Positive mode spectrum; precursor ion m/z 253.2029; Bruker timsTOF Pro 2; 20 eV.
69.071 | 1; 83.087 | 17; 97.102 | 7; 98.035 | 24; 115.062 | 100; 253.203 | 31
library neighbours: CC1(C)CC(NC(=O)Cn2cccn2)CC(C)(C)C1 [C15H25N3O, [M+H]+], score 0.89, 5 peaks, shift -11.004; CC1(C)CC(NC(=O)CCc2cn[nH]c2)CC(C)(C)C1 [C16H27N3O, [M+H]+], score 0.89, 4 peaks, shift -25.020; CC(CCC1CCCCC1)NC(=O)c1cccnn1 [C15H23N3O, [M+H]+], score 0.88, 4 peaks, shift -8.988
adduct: [M+H]+
formula: C13H24N4O
fragments: 115.062 C3H7N4O+; 98.035 C3H4N3O+; 97.102 C7H13+; 83.087 C6H11+
smiles: CC(C)CCC1CCCC1NCc1nc(=O)[nH][nH]1
